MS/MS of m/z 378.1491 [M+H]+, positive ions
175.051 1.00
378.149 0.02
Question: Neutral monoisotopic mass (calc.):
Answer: 377.1409
Question: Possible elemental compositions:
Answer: C18H23N3O4S (+2.4 ppm), C12H25F2N3O6S (-3.7 ppm), C16H26ClFN3O2P (-4.5 ppm); 97 CHNOPSFCl formulas within 10 ppm
Question: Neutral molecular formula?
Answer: C18H23N3O4S
Question: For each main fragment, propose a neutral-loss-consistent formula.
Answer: 175.051 C9H7N2O2+
Question: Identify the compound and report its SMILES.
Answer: Cn1c(=O)[nH]c2ccc(C(=O)N3CCS(=O)(=O)C4(CCCCC4)C3)cc21
Question: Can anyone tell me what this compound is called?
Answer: 4-(3-methyl-2-oxo-2,3-dihydro-1H-1,3-benzodiazole-5-carbonyl)-1lambda6-thia-4-azaspiro[5.5]undecane-1,1-dione
Question: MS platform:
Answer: Bruker timsTOF Pro 2
Question: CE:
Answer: 20 eV
Question: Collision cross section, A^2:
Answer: 191.0
